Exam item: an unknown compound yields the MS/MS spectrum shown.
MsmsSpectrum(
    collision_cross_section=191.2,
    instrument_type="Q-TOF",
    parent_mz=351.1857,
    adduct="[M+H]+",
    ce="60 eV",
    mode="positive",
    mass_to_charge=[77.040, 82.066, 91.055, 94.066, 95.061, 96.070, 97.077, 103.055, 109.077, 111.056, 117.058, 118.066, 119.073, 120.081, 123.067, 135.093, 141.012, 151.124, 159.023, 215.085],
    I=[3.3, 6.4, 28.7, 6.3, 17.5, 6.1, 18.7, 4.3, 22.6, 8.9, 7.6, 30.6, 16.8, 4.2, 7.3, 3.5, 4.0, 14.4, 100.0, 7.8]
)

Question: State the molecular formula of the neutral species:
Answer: C17H26N4O2S
Question: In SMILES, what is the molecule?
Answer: c1(C)c(S(=O)(=O)NCC(N)c2ccccc2)c(C)nn1CC(C)C
